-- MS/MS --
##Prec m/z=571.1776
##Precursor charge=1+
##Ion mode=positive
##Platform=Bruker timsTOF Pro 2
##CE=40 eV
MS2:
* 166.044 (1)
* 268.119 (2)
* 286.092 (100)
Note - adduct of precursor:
[2M+H]+
Q: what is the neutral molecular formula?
C11H10F3N5O
